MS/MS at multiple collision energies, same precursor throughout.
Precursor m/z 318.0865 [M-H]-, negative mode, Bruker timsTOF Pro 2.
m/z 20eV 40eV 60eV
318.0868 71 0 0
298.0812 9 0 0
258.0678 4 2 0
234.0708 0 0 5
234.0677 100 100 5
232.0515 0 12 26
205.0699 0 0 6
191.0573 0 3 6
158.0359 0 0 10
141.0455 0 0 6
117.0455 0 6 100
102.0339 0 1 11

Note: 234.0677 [C14H8N3O-] is the top peak at low CE, replaced by 117.0455 [C7H5N2-] once the energy is high.
1. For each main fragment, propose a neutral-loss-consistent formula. 234.0677 C14H8N3O-; 117.0455 C7H5N2-; 102.0339 C7H4N-
2. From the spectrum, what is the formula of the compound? C16H12F3N3O
3. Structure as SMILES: O=C(CC(F)(F)F)Nc1ccc(-n2ncc3ccccc32)cc1
